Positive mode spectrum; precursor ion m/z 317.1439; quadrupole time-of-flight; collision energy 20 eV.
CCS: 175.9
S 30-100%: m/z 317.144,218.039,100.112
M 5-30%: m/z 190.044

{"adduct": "[M+H]+", "candidate_formulas": "C16H20N4OS (+2.7 ppm), C10H23Cl2FN6 (+6.6 ppm), C13H24N4OS2 (-8.0 ppm), C17H21N2O2P (+8.1 ppm), C10H25ClN4O3S (+9.6 ppm); 42 CHNOPSFCl formulas within 10 ppm", "formula": "C16H20N4OS", "smiles": "CC1CCCN(C(=O)CSc2nnc(-c3ccccc3)[nH]2)C1"}
